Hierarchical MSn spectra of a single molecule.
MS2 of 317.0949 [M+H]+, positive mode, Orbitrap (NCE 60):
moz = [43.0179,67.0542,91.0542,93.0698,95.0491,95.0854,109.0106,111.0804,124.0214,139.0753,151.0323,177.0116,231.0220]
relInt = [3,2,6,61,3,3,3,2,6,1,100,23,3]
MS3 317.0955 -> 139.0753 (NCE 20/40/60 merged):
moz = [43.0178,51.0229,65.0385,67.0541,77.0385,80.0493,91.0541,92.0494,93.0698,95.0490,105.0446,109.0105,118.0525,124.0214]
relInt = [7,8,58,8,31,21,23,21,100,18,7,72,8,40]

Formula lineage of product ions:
C16H17N2O3S+ -(C8H6N2OS)-> C8H11O2+
Formula	C16H16N2O3S
Smiles	CC1=CCC(C(=O)O)C(C(=O)Nc2nc3ccccc3s2)C1
Name	6-[(1,3-benzothiazol-2-ylamino)carbonyl]-4-methyl-3-cyclohexene-1-carboxylic acid
